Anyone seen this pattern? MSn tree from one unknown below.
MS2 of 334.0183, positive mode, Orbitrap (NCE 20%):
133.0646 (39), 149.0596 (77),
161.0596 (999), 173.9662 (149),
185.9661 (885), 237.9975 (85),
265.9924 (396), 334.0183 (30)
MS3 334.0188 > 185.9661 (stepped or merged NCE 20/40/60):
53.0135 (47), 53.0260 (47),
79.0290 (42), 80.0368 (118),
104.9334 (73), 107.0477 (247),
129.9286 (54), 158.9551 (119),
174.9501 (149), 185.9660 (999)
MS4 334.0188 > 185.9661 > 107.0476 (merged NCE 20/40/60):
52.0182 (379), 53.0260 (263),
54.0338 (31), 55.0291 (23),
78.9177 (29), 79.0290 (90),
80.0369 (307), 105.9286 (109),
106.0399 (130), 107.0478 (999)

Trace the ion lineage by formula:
C14H13BrN3O2+ -(C9H8O2)-> C5H5BrN3+ -(Br)-> C5H5N3+
Ionization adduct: [M+H]+
What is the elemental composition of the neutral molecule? C14H12BrN3O2
Tentative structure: Brc1cnc(NCC(c2ccco2)c2ccco2)nc1
Name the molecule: N-[2,2-Bis(furan-2-yl)ethyl]-5-bromopyrimidin-2-amine
